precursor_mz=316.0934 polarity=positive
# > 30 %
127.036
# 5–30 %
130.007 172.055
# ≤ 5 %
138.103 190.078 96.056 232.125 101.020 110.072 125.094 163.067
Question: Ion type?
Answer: [M+H]+
Question: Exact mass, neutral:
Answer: 315.0853
Question: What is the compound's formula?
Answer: C13H15F2N3O2S
Question: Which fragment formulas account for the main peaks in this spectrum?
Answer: 130.007 C3H4N3OS+, 127.036 C7H5F2+
Question: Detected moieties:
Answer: sulfonamide, benzene ring, pyrazole, aryl fluoride
Question: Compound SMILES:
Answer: S(=O)(=O)(Cc1ccc(F)cc1F)Nc1cc(C(C)C)n[nH]1
Question: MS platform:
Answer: Bruker timsTOF Pro 2
Question: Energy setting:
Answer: 40 eV
Question: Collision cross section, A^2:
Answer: 165.3
